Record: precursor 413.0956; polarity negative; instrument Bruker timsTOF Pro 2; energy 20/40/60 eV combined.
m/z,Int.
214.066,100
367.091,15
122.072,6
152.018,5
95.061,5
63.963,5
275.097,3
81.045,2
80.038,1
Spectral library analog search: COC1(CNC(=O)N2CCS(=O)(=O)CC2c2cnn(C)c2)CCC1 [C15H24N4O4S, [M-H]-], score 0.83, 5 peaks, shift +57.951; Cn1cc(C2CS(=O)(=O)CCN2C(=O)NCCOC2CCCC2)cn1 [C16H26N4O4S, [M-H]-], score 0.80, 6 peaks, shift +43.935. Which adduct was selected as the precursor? [M+HCOO]-. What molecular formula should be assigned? C15H20N4O3S2. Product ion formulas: 367.091 C15H19N4O3S2-; 214.066 C8H12N3O2S-; 122.072 C6H8N3-. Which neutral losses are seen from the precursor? CH2O2 (formic acid from the adduct) to 367.091. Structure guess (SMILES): Cn1cc(C2CS(=O)(=O)CCN2C(=O)NCCc2ccsc2)cn1.
